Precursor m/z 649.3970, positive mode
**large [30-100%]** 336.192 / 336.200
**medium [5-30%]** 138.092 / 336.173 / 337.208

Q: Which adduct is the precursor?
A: [2M+Na]+
Q: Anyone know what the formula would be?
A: C20H27NO2
Q: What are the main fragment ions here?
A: 336.192 C20H27NNaO2+; 138.092 C8H12NO+
Q: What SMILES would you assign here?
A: O=C(NCC1(c2ccccc2)CCOCC1)C1CC2CCC1C2
Q: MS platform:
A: Bruker timsTOF Pro 2
Q: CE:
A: 60 eV
Q: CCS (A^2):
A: 259.0
